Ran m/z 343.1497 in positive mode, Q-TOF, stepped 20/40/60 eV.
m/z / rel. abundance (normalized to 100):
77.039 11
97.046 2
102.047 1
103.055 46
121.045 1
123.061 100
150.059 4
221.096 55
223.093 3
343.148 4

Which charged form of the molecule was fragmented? [M+H]+. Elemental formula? C16H23FN2O3S. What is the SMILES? CC(c1ccc(F)cc1)N(C)CC(=O)NC1(C)CCS(=O)(=O)C1.
